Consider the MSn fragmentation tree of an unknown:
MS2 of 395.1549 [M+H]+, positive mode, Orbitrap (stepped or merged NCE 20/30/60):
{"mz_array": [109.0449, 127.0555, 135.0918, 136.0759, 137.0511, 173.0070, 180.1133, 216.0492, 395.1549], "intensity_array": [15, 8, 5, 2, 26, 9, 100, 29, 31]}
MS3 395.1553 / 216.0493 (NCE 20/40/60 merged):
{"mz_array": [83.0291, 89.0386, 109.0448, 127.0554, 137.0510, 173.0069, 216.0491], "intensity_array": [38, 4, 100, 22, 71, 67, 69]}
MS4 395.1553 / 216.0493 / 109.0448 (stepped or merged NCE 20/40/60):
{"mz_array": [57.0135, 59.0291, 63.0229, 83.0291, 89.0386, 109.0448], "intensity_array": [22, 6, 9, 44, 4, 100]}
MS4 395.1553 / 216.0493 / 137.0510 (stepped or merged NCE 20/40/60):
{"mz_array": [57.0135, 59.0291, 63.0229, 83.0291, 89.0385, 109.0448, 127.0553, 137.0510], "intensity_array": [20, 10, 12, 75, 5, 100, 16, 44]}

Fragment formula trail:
C18H24FN4O3S+, minus C9H13N3O gives C9H11FNO2S+, minus C2H5NO2S gives C7H6F+
From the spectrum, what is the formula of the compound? C18H23FN4O3S
Structure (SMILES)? Cc1cc(S(=O)(=O)NCCOc2cc(N3CCCCC3)ncn2)ccc1F
